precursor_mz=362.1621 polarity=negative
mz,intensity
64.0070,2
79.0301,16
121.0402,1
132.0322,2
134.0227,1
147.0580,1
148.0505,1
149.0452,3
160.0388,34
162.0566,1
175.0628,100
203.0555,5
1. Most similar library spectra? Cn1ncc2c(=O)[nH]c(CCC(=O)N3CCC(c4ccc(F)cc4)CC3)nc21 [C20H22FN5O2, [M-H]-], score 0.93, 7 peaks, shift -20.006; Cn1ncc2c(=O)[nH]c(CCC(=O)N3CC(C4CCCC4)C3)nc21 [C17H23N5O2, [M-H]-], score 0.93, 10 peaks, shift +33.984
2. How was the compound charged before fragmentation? [M-H]-
3. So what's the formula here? C20H21N5O2
4. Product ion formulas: 203.0555 C9H7N4O2-, 175.0628 C8H7N4O-
5. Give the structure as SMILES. Cn1ncc2c(=O)[nH]c(CCC(=O)N3CC4CC4(c4ccccc4)C3)nc21
6. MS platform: Bruker timsTOF Pro 2
7. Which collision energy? 60 eV
8. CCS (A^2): 187.7
